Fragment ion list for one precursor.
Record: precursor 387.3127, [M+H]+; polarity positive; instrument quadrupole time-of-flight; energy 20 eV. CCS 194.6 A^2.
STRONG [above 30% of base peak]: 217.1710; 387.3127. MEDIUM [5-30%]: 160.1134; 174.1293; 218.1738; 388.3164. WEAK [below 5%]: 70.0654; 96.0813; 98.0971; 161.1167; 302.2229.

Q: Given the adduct [M+H]+, what is the neutral mass? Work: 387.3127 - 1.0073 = 386.3054 Da.
10 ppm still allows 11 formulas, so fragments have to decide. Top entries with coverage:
C20H39FN4O2 -0.7 ppm, 13%
C23H38N4O +2.2 ppm, 80%
C16H35FN10 +6.2 ppm, 13%
C20H42N4OS -6.5 ppm, 13%
C23H43FOS +9.2 ppm, 7%
The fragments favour C23H38N4O (+2.2 ppm; RDBE 7).
Main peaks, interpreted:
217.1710 C14H21N2+, loss of C9H18N2O
174.1293 C12H16N+, loss of C11H23N3O
160.1134 C11H14N+, loss of C12H25N3O
98.0971 C6H12N+, loss of C17H27N3O
96.0813 C6H10N+, loss of C17H29N3O
Likely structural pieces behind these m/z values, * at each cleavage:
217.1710 *Cc1ccccc1N(C)C1CCN(C)CC1
174.1293 *c1ccccc1CN1CCCC(*)C1
98.0971 *C1CCN(C)CC1
96.0813 *C1CCN(C)CC1
The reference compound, O=C(NCCC)C1CCCN(Cc2ccccc2N(C)C2CCN(C)CC2)C1, has the formula C23H38N4O.
